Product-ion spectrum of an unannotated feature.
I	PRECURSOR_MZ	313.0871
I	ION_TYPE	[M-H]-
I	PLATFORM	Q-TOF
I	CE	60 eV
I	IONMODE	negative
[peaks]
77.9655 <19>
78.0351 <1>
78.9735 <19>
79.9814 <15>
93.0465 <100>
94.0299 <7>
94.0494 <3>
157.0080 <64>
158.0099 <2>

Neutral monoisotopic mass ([M-H]-): 313.0871 + 1.0073 = 314.0944 Da
Mass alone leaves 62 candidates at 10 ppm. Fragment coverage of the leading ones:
C10H19FN2O6S -1.3 ppm, 100%
C13H18N2O5S +2.3 ppm, 100%
C11H20F2N2O2S2 +3.0 ppm, 99%
C8H19ClN6O3S +5.1 ppm, 100%
C11H15FN6O2S -5.6 ppm, 100%
Fragment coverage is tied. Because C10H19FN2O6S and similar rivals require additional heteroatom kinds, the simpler C13H18N2O5S is chosen (+2.3 ppm; RDBE 6).
Proposed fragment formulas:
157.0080 C5H5N2O2S-, loss of C8H12O3
94.0299 C5H4NO-, loss of C8H13NO4S
79.9814 H2NO2S-, loss of C13H15NO3
78.9735 HNO2S-, loss of C13H16NO3
77.9655 NO2S-, loss of C13H17NO3
Proposed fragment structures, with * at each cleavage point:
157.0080 *NS(=O)(=O)c1cccnc1
79.9814 *NS(*)(=O)=O
78.9735 *NS(*)(=O)=O
77.9655 *NS(*)(=O)=O
Identified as O=C(O)C(CNS(=O)(=O)c1cccnc1)C1CCOCC1 (molecular formula C13H18N2O5S).
